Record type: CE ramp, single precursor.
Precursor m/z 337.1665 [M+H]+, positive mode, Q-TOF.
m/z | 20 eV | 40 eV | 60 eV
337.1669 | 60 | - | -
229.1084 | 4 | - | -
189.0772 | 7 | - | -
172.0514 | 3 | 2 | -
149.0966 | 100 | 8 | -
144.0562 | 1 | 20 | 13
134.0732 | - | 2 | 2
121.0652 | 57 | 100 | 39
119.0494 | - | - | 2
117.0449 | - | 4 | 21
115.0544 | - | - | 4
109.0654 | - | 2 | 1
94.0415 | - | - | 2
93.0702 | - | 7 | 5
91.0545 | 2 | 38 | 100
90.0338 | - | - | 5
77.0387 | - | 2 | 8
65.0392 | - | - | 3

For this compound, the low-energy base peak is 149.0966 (C10H13O+) and the high-energy base peak is 91.0545 (C7H7+).
Formula: C19H20N4O2
Smiles: n1cccn1-c1cccc(C(=O)NCC(C)c2ccccc2OC)n1
